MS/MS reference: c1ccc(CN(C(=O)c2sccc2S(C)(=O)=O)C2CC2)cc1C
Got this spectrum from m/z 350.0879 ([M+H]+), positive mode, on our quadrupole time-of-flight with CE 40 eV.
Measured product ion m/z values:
strong (>30%): 105.0706
medium (5-30%): 79.0549 188.9680
weak (<5%): 77.0392 103.0548
CCS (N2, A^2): 176.8
